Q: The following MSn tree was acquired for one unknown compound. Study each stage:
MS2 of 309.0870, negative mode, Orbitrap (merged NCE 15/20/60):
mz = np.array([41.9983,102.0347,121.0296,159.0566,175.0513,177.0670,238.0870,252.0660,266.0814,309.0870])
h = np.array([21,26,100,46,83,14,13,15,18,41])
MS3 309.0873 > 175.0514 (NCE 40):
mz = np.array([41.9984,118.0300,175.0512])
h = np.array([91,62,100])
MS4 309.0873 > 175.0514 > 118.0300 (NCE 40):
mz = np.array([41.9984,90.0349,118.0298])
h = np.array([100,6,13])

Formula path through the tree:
C17H13N2O4- -(C8H6O2)-> C9H7N2O2- -(C2H3NO)-> C7H4NO-
State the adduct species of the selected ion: [M-H]-
Q: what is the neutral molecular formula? C17H14N2O4
Structure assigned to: (-)-Cyclopenol
Inferred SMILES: CN1C(=O)c2ccccc2NC(=O)C12OC2c1cccc(O)c1
